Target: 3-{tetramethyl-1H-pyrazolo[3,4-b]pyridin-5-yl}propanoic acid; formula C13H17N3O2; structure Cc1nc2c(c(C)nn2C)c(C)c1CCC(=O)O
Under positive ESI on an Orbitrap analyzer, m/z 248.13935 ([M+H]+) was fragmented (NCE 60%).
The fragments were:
- 131.07289|11
- 133.07599|9
- 146.09644|28
- 161.10728|6
- 174.10268|100 C10H12N3+
- 175.11058|7
- 188.11833|53 C11H14N3+
- 189.12610|63 C11H15N3+
